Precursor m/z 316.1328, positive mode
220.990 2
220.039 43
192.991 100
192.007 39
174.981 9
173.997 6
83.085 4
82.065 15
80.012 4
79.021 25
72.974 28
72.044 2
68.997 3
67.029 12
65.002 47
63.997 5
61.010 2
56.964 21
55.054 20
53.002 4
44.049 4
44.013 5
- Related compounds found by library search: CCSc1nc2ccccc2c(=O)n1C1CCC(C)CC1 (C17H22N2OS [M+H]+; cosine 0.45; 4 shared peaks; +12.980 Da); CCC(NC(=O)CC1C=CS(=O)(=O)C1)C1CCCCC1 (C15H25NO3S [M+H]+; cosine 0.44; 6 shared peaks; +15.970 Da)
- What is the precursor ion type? [M+H]+
- Calc. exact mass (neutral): 315.1253
- What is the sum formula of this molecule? C13H21N3O4S
- Can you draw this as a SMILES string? CCN(C1CCCCC1)S(=O)(=O)c1cc(C(=O)OC)n[nH]1
- Which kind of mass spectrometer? Orbitrap ID-X
- Collision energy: NCE 60%
